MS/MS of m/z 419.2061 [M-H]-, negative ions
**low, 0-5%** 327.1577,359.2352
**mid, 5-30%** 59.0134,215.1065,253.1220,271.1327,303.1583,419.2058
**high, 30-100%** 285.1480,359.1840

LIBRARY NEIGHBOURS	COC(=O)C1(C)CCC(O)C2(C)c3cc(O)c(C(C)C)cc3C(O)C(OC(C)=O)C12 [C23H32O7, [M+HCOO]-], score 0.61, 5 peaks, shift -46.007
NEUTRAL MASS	420.2148
CANDIDATE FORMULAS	C14H31F3N6O3S (+0.8 ppm), C25H26F2N4 (+2.0 ppm), C27H32O2S (+2.6 ppm), C11H33ClN10O3S (-3.0 ppm), C23H32O7 (-3.4 ppm); 50 CHNOPSFCl formulas within 5 ppm
FORMULA	C23H32O7
NEUTRAL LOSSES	C2H4O2 (acetic acid) to 359.1840
DIAGNOSTIC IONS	59.0134 = acetate or sugar cross-ring ion
RDBE	8
CLASS	Diterpenoids
GROUPS	ester; phenol; alcohol; methoxy; benzene ring
SMILES	OC1CCC(C)(C(=O)OC)C2C(OC(C)=O)C(O)c3cc(C(C)C)cc(O)c3C12C
INSTRUMENT	Orbitrap ID-X
COLLISION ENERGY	NCE 30%
